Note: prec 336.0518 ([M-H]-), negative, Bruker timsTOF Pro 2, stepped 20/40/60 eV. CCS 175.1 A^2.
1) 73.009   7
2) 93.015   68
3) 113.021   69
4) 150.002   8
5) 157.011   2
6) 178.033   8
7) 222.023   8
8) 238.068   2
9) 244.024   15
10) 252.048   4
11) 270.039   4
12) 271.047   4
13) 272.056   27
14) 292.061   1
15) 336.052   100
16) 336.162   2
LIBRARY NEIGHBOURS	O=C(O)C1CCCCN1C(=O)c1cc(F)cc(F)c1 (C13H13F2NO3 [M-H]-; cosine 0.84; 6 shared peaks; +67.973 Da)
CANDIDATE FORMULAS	C14H8ClN9 (-0.1 ppm), C19H15NOS2 (-1.3 ppm), C16H13F2NO3S (+1.9 ppm), C13H12ClN5O4 (+3.8 ppm); 99 CHNOPSFCl formulas within 10 ppm
FORMULA	C16H13F2NO3S
FRAGMENTS	272.056 C15H11FNOS-, 113.021 C6H3F2-, 93.015 C6H2F-
SMILES	O=C(Nc1sc2c(c1C(=O)O)CCCC2)c1c(F)cccc1F
